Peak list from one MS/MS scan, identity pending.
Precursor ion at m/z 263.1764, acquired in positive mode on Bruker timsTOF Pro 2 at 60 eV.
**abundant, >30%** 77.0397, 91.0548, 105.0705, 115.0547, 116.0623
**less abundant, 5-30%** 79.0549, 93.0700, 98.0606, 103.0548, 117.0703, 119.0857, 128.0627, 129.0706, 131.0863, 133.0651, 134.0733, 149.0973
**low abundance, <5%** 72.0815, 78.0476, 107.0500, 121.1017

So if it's [M+H]+, the molecule itself is 263.1764 - 1.0073 = 262.1691 Da.
10 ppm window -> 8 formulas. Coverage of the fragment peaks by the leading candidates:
C8H22N8S +1.2 ppm, 8%
C15H22N2O2 +3.8 ppm, 88%
C8H19FN8O +9.7 ppm, 46%
C15H22N2O2 (+3.8 ppm, RDBE 6) gives the best fit to the product ions.
Here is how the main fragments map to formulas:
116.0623 C9H8+, loss of C6H15N2O2
115.0547 C9H7+, loss of C6H16N2O2
105.0705 C8H9+, loss of C7H14N2O2
103.0548 C8H7+, loss of C7H16N2O2
91.0548 C7H7+, loss of C8H16N2O2; benzyl/tropylium
79.0549 C6H7+, loss of C9H16N2O2
77.0397 C6H5+, loss of C9H18N2O2; phenyl
Structural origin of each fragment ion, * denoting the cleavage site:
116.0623 *Cc1cc(C)c(*)c(C)c1
115.0547 *Cc1cc(C)c(*)c(C)c1
105.0705 *c1cc(C)c(*)c(C)c1
103.0548 *c1cc(C)c(*)c(C)c1
Identified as Cc1cc(CCNC(=O)N2CCCC2)cc(C)c1O (molecular formula C15H22N2O2).
